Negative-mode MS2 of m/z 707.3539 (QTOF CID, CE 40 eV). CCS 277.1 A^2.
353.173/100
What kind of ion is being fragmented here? [2M-H]-. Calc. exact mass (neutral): 354.1804. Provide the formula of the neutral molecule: C18H22N6O2.
